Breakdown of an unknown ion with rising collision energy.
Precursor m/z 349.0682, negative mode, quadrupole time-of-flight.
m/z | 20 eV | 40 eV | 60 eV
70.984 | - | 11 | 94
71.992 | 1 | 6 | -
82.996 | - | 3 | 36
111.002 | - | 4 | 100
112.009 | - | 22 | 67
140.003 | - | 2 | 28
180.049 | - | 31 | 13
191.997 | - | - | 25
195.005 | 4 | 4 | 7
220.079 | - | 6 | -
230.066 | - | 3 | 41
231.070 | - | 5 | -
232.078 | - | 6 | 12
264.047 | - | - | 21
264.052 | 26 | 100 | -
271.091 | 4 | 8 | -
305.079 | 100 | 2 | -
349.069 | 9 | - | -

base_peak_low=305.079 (C15H17N2OS2-); base_peak_high=111.002 (C4H3N2S-)
Question: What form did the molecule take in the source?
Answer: [M-H]-
Question: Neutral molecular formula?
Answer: C16H18N2O3S2
Question: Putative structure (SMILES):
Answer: O=C(O)c1csc(CNC(=O)C2(c3cccs3)CCCCC2)n1
